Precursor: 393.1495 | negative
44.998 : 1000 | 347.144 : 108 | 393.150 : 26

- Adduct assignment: [M+HCOO]-
- What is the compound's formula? C18H24N2O3S
- What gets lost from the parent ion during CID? CH2O2 (formic acid from the adduct) to 347.144
- Annotated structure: Cc1noc(C)c1CCC(=O)NCC1(c2ccsc2)CCOCC1
- MS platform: Orbitrap ID-X
- Which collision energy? 15% (normalized)
